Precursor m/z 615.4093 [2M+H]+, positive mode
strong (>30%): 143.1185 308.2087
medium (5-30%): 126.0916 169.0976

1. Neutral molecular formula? C15H25N5O2
2. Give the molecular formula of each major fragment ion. 308.2087 C15H26N5O2+; 169.0976 C8H13N2O2+; 143.1185 C7H15N2O+; 126.0916 C7H12NO+
3. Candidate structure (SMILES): C(C(N)=O)C1CCN(C(=O)NCCCc2cn[nH]c2C)CC1
4. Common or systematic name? 4-(carbamoylmethyl)-N-[3-(5-methyl-1H-pyrazol-4-yl)propyl]piperidine-1-carboxamide
5. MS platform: Bruker timsTOF Pro 2
6. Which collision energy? 40 eV
7. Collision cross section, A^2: 235.4
